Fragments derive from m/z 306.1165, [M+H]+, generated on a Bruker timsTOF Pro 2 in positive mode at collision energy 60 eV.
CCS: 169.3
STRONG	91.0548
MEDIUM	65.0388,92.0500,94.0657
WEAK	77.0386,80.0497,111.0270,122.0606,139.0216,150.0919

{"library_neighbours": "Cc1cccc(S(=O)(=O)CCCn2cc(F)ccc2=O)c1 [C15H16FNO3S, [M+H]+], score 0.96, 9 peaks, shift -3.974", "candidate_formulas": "C6H15ClF3N9 (+0.4 ppm), C8H21ClFN5O2S (+1.2 ppm), C16H19NO3S (+2.2 ppm), C11H14F3N5O2 (-2.4 ppm), C9H16FN7O2S (+7.2 ppm); 37 CHNOPSFCl formulas within 10 ppm", "formula": "C16H19NO3S", "precursor_ion": "C16H20NO3S+", "fragments": "94.0657 C6H8N+; 92.0500 C6H6N+; 91.0548 C7H7+", "diagnostic_ions": "77.0386 = phenyl", "rdbe": "8", "smiles": "Cc1cccc(S(=O)(=O)CCCn2ccc(C)cc2=O)c1"}
